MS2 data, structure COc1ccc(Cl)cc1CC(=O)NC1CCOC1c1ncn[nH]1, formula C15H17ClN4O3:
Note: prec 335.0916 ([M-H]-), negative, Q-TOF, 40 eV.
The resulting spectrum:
strong, 30-100%	153.078
medium, 5-30%	98.035 179.058
weak, 0-5%	123.067
